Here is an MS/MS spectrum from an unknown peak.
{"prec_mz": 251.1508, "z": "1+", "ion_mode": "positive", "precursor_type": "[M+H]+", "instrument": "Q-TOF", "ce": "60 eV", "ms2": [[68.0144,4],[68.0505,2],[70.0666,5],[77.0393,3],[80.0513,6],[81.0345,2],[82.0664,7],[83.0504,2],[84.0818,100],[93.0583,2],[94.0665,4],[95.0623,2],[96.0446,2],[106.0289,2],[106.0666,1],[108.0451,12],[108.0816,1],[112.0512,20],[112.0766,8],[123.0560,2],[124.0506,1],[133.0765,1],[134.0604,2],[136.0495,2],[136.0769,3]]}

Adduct [M+H]+ -> M = 251.1508 - 1.0073 = 250.1435 Da
Formula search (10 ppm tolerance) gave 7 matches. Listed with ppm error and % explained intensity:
C12H18N4O2 +2.2 ppm, 100%
C9H19FN4O3 -2.4 ppm, 95%
C10H23N2O3P -4.4 ppm, 76%
C7H19ClN8 +5.6 ppm, 70%
Note: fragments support C12H18N4O2 best. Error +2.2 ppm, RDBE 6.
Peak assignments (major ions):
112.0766 C6H10NO+, loss of C6H9N3O
112.0512 C4H6N3O+, loss of C8H13NO
108.0451 C6H6NO+, loss of C6H13N3O
84.0818 C5H10N+, loss of C7H9N3O2
82.0664 C5H8N+, loss of C7H11N3O2
80.0513 C5H6N+, loss of C7H13N3O2
70.0666 C4H8N+, loss of C8H11N3O2
Cleaved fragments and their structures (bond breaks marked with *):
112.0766 *C1CCCCNC1=O
112.0512 *Nc1cc(O*)ncn1
70.0666 *CCCCN*
Our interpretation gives 3-[(6-ethoxypyrimidin-4-yl)amino]azepan-2-one (C12H18N4O2): CCOc1cc(NC2CCCCNC2=O)ncn1
